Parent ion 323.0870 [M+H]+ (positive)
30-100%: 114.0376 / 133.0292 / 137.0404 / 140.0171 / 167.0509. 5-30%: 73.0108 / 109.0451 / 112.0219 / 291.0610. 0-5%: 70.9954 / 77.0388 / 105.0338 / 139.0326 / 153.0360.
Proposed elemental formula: C15H15FN2O3S
Which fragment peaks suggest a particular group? 109.0451 = fluorobenzyl, 105.0338 = benzoyl, 77.0388 = phenyl
What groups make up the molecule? ester, amide, methoxy, benzene ring, thiazole, aryl fluoride
Q: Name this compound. methyl 3-{[(2,4-dimethyl-1,3-thiazol-5-yl)formamido]methyl}-4-fluorobenzoate
Putative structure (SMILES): COC(=O)c1ccc(F)c(CNC(=O)c2sc(C)nc2C)c1
Instrument: Bruker timsTOF Pro 2
Which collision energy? 40 eV
CCS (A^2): 178.6
